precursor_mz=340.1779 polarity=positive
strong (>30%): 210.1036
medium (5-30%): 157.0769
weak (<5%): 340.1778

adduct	[M+H]+
formula	C18H21N5O2
precursor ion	C18H22N5O2+
groups	amide; tertiary amine; nitrile; benzene ring; morpholine; pyrazole
smiles	N#CCCn1cc(CN2CCOC(C(N)=O)C2)c(-c2ccccc2)n1
name	4-{[1-(2-cyanoethyl)-3-phenyl-1H-pyrazol-4-yl]methyl}morpholine-2-carboxamide
instrument	Bruker timsTOF Pro 2
collision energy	20 eV
ccs	176.8
